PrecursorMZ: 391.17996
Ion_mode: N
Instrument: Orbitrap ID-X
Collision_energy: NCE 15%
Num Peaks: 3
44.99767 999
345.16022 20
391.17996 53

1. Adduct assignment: [M+HCOO]-
2. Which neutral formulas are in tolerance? C12H29Cl2FN6 (+0.8 ppm), C17H30O5S (+1.0 ppm), C19H27N2O2P (+2.1 ppm), C18H26N4OS (-2.8 ppm), C9H25F2N8O2P (+3.3 ppm); 22 CHNOPSFCl formulas within 5 ppm
3. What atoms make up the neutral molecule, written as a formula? C18H26N4OS
4. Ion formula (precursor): C19H27N4O3S-
5. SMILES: CC(C)(C)NC(=O)NCC1CCN(c2nc3ccccc3s2)CC1
